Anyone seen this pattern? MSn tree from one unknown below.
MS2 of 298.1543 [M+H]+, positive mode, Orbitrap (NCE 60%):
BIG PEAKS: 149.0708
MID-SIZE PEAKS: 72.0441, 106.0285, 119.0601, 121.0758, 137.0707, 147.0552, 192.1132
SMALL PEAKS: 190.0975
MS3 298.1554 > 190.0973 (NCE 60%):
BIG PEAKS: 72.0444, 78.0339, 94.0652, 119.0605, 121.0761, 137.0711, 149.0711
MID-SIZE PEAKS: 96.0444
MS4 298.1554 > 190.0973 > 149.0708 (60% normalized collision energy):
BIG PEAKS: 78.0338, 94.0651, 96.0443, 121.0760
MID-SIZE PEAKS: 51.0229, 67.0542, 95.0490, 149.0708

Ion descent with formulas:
C17H20N3O2+ -(C7H8O)-> C10H12N3O+ -(C2H3N)-> C8H9N2O+
Question: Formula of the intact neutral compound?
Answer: C17H19N3O2
Question: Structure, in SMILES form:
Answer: CN(C)C(=O)c1ccc(N2CCOc3ccccc3C2)nc1
